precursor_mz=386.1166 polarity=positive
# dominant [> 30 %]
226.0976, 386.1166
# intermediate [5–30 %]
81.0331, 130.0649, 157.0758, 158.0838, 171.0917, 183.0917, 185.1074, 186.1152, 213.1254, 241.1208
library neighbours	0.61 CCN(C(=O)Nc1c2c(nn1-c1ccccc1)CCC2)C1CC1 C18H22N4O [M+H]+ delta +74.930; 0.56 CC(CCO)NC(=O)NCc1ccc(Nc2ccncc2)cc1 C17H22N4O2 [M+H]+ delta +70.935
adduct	[M+H]+
candidate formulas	C19H19N3O4S (-0.8 ppm), C10H18F6N5O2P (-2.4 ppm), C19H17ClFN5O (-3.2 ppm), C12H16F5N7S (-3.8 ppm); 71 CHNOPSFCl formulas within 5 ppm
formula	C19H19N3O4S
precursor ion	C19H20N3O4S+
smiles	Cn1nc(-c2ccccc2)cc1C(=O)N1CC(S(=O)(=O)Cc2ccco2)C1
instrument	Orbitrap ID-X
collision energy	stepped or merged NCE 20/30/60
